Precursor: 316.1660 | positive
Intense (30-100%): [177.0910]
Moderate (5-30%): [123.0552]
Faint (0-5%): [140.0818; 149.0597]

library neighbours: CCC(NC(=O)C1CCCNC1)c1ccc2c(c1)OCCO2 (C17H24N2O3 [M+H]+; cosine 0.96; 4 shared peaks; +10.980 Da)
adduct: [M+H]+
formula: C17H21N3O3
fragments: 177.0910 C11H13O2+, 149.0597 C9H9O2+, 140.0818 C6H10N3O+, 123.0552 C6H7N2O+
smiles: C(=O)(NC(CC)c1ccc2c(c1)OCCO2)c1cnn(C)c1C
instrument: Orbitrap ID-X
collision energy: NCE 20
